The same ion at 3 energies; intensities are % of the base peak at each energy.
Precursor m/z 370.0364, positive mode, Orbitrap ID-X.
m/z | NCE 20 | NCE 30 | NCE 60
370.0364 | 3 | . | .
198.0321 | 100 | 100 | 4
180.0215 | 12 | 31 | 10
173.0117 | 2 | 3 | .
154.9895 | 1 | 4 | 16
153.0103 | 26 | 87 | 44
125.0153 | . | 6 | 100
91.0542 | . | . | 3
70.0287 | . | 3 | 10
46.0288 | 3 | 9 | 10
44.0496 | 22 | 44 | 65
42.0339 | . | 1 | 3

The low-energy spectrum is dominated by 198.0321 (C9H9ClNO2+), the high-energy spectrum by 125.0153 (C7H6Cl+).
1. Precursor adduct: [M+H]+
2. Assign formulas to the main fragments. 198.0321 C9H9ClNO2+; 180.0215 C9H7ClNO+; 154.9895 C7H4ClO2+; 153.0103 C8H6ClO+; 125.0153 C7H6Cl+; 44.0496 C2H6N+
3. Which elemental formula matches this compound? C15H13Cl2N3O4
4. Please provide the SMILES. NCCOc1ccc(Cl)cc1C(=O)Nc1ccc([N+](=O)[O-])cc1Cl
